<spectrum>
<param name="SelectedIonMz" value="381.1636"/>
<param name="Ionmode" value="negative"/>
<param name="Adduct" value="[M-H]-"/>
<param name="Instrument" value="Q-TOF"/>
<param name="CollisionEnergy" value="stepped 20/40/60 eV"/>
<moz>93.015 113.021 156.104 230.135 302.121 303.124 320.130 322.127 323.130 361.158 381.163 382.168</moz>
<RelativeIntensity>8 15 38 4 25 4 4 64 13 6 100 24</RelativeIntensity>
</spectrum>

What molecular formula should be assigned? C19H24F2N2O4. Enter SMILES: c1(F)cccc(F)c1C(CC(=O)N1CCCC(CCC(=O)O)C1)NC(C)=O.
